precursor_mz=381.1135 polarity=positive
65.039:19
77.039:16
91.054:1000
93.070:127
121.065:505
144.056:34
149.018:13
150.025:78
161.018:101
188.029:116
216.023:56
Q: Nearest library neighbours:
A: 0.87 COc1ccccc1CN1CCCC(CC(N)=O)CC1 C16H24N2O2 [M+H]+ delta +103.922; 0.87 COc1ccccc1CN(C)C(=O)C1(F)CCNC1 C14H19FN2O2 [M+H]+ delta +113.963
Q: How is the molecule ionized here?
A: [M+H]+
Q: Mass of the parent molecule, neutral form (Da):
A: 380.1055
Q: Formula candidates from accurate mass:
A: C18H16N6O2S (+1.8 ppm), C17H27Cl2O3P (-3.3 ppm), C17H17F5O4 (+4.0 ppm), C20H25ClOS2 (+7.1 ppm), C10H14F6N6O3 (+8.1 ppm); 162 CHNOPSFCl formulas within 10 ppm
Q: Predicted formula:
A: C18H16N6O2S
Q: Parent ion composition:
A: C18H17N6O2S+
Q: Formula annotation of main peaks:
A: 121.065 C8H9O+; 93.070 C7H9+; 91.054 C7H7+
Q: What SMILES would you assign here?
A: COc1ccccc1CNC(=O)CSc1nc2ccccc2c2nnnn12
Q: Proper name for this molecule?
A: N-[(2-methoxyphenyl)methyl]-2-{[1,2,3,4]tetrazolo[1,5-c]quinazolin-5-ylsulfanyl}acetamide
Q: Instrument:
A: Bruker timsTOF Pro 2
Q: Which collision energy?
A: 40 eV
Q: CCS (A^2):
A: 191.3
